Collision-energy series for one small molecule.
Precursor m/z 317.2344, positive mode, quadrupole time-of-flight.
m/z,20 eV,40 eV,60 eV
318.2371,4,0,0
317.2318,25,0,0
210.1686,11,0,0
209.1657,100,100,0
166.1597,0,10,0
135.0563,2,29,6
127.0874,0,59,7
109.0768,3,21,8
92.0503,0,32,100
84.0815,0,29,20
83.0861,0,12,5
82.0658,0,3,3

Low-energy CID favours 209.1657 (C12H21N2O+), whereas high-energy CID favours 92.0503 (C6H6N+).
- Which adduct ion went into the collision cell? [M+H]+
- Formula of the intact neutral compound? C18H28N4O
- Can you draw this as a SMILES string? O=C(NCc1ccccn1)NC1CCN(C2CCCCC2)CC1
